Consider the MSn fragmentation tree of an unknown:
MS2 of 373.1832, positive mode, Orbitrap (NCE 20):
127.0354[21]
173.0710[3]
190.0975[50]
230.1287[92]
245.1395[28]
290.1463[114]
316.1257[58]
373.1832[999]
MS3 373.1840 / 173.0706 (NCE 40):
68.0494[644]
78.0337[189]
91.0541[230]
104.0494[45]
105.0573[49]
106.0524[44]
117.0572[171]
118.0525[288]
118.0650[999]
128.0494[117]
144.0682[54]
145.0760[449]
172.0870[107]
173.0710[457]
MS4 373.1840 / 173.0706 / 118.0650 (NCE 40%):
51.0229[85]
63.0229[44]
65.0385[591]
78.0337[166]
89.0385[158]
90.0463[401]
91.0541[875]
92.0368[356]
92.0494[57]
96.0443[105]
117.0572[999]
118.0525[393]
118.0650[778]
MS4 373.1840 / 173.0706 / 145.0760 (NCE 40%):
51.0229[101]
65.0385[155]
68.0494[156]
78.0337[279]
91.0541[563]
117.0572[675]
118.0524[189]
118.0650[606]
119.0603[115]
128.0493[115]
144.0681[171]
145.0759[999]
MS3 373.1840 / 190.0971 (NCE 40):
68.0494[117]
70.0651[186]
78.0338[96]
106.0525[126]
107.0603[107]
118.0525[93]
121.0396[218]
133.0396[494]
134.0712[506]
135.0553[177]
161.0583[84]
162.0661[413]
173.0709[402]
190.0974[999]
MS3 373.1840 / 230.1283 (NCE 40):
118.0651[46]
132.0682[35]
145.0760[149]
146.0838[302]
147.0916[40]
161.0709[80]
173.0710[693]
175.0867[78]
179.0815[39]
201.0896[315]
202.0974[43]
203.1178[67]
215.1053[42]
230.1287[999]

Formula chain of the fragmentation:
C20H23F2N4O+, minus C10H14F2N2 gives C10H9N2O+, minus C2HNO gives C8H8N+
C20H23F2N4O+, minus C10H14F2N2 gives C10H9N2O+, minus CO gives C9H9N2+
C20H23F2N4O+, minus C10H11F2N gives C10H12N3O+
C20H23F2N4O+, minus C7H7F2N gives C13H16N3O+
Precursor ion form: [M+H]+
Molecular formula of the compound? C20H22F2N4O
2D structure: O=C(NC1CC1)c1ccc(N2CCC(NCc3ccc(F)c(F)c3)C2)nc1
Identity: N-CYCLOPROPYL-6-(3-{[(3,4-DIFLUOROPHENYL)METHYL]AMINO}PYRROLIDIN-1-YL)PYRIDINE-3-CARBOXAMIDE
